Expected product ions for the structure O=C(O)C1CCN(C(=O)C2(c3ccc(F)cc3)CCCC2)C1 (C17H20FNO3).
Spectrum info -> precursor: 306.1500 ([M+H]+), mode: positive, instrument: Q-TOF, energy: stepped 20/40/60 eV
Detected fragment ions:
| m/z | Abund (%) | label |
| --- | --- | --- |
| 83.0297 | 3 |  |
| 109.0458 | 100 | C7H6F+ |
| 116.0714 | 6 | C5H10NO2+ |
| 163.0929 | 98 | C11H12F+ |
| 306.1503 | 26 | C17H21FNO3+ |
CCS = 166.9
